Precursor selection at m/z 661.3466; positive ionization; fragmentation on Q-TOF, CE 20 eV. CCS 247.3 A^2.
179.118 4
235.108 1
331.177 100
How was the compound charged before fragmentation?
[2M+H]+
Formula:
C17H22N4O3
Formula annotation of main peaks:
331.177 C17H23N4O3+, 179.118 C10H15N2O+
Proposed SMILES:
CCn1cc(C2OCCCC2NC(=O)c2ccn(C)c(=O)c2)cn1
Name:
N-[(2R,3S)-2-(1-ethyl-1H-pyrazol-4-yl)oxan-3-yl]-1-methyl-2-oxo-1,2-dihydropyridine-4-carboxamide
